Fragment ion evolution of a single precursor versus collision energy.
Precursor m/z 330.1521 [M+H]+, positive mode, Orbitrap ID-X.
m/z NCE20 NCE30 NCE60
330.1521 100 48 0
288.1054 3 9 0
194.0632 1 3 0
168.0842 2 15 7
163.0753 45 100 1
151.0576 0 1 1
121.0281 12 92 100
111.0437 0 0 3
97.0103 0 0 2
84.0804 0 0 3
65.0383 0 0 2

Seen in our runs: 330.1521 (C19H24NO2S+) tops the low-energy scan, 121.0281 (C7H5O2+) tops the high-energy scan.
fragments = 168.0842 C9H14NS+; 163.0753 C10H11O2+; 121.0281 C7H5O2+
formula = C19H23NO2S
smiles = CC(C)Oc1ccc(C(=O)N2CCC(c3ccsc3)CC2)cc1
